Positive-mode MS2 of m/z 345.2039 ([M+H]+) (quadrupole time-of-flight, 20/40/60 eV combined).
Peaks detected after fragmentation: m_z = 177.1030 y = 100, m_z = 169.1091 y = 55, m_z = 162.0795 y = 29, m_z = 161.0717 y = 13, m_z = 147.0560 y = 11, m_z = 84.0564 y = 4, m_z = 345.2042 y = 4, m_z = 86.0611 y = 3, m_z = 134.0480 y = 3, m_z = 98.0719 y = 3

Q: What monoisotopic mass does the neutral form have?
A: 344.1961
Q: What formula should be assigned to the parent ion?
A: C17H25N6O2+
Q: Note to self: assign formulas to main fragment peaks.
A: 177.1030 C10H13N2O+; 169.1091 C7H13N4O+; 161.0717 C9H9N2O+
Q: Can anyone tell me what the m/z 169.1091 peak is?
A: C7H13N4O+
Q: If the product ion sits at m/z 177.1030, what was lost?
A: C7H12N4O
Q: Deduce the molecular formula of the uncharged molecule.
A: C17H24N6O2
Q: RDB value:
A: 9
Q: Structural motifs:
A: urea; pyridine; morpholine
Q: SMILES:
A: Cn1cnnc1C1CN(C(=O)Nc2ccc(C(C)(C)C)nc2)CCO1
